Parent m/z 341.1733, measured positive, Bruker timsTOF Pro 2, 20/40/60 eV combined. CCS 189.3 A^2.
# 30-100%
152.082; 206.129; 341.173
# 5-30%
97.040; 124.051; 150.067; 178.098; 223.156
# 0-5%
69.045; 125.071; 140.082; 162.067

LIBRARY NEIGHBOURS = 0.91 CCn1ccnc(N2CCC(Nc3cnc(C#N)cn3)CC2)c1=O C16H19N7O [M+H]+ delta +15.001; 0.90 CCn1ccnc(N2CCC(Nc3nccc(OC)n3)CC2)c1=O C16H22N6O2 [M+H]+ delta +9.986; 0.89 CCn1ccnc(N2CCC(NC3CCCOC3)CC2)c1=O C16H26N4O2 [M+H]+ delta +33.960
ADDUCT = [M+H]+
CANDIDATE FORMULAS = C17H20N6O2 (+3.7 ppm), C12H26FN4O4P (-4.5 ppm), C13H26ClFN4O3 (-5.1 ppm), C10H25FN8S2 (+9.6 ppm); 45 CHNOPSFCl formulas within 10 ppm
FORMULA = C17H20N6O2
FRAGMENTS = 223.156 C11H19N4O+, 206.129 C11H16N3O+, 178.098 C9H12N3O+, 152.082 C7H10N3O+, 124.051 C5H6N3O+
RDBE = 11
SMILES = CCn1ccnc(N2CCC(NC(=O)c3cc(C#N)c[nH]3)CC2)c1=O
